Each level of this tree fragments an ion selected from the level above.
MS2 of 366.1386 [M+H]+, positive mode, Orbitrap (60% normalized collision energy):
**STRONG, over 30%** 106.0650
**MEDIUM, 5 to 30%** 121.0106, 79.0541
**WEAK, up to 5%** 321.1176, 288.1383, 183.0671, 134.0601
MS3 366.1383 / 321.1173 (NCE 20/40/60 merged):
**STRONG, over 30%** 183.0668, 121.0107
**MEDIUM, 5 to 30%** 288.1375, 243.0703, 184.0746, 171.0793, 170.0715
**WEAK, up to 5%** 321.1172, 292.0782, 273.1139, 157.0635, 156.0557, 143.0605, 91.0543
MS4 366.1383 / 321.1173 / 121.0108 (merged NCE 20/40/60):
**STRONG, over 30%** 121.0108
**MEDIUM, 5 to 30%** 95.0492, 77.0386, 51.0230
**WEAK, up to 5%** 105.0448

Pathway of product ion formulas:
C19H20N5OS+, minus CH3NO gives C18H17N4S+, minus C11H12N4 gives C7H5S+
{"formula": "C19H19N5OS", "smiles": "CCc1c(C#N)c(SC(C(N)=O)c2ccccc2)nc(N(C)C)c1C#N"}
